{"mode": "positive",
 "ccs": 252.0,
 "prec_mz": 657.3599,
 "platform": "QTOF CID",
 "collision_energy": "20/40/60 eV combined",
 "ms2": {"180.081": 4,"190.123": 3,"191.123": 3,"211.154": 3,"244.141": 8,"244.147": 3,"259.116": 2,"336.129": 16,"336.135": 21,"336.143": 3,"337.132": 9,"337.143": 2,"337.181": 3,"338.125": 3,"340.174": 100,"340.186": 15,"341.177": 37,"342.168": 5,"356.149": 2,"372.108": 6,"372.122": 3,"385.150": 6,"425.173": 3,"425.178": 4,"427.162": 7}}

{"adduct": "[2M+Na]+", "formula": "C16H23N5O2", "fragments": "340.174 C16H23N5NaO2+", "smiles": "Cc1cc[nH]c1C(=O)NC1CCCCC1Cc1n[nH]c(=O)n1C"}
